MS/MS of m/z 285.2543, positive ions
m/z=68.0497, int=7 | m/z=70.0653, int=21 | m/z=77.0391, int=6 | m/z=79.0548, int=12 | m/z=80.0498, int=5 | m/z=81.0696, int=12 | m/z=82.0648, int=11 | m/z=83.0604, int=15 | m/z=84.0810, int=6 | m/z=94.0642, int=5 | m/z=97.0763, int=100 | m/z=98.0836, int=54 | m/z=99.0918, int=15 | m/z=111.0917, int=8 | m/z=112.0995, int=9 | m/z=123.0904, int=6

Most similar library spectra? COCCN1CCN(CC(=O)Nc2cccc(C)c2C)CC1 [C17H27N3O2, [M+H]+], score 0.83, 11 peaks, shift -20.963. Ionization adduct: [M+H]+. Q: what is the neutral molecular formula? C16H32N2O2. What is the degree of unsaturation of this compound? 2. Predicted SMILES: CC(C)(C)C(O)CN1CCN(CC2CCCCO2)CC1. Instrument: Bruker timsTOF Pro 2. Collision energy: 60 eV. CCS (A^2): 178.2.
